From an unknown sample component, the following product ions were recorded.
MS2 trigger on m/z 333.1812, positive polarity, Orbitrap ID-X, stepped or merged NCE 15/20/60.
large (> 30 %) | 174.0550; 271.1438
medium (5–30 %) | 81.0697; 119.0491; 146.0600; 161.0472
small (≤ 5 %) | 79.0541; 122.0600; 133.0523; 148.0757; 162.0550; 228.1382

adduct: [M+H]+
formula: C18H24N2O4
groups: amide, alcohol, methoxy, benzene ring, indole
smiles: COc1ccc2cc(C(=O)NCC3(OCCO)CCCC3)[nH]c2c1
